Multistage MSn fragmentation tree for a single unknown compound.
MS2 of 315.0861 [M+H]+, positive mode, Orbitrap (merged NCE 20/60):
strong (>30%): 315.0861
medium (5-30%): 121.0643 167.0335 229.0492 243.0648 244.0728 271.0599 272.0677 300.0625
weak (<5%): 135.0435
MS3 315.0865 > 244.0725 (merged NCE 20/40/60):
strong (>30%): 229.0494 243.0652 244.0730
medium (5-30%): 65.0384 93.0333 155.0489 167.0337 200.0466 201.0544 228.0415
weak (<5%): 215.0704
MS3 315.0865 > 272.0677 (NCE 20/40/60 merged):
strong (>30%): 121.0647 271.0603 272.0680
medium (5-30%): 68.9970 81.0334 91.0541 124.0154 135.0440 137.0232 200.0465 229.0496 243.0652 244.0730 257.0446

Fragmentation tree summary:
C17H15O6+ -(C2H3O)-> C15H12O5+
formula: C17H14O6
class: Phenylpropanoids and polyketides > Flavonoids
smiles: COc1ccc(-c2oc3cc(OC)cc(O)c3c(=O)c2O)cc1
name: Kaempferol-7,4'-dimethyl ether
